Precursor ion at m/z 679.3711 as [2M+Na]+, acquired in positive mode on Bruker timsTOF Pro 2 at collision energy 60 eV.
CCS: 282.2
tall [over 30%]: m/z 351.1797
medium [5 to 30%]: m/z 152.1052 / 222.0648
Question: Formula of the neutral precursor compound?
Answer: C18H24N4O2
Question: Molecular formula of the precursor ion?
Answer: C36H48N8NaO4+
Question: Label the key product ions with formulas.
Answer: 351.1797 C18H24N4NaO2+, 222.0648 C11H9N3NaO+, 152.1052 C7H15NNaO+
Question: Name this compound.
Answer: (3R)-N-(1-methyl-4-phenyl-1H-pyrazol-3-yl)-3-(propan-2-yloxy)pyrrolidine-1-carboxamide
Question: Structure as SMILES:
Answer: CC(C)OC1CCN(C(=O)Nc2nn(C)cc2-c2ccccc2)C1
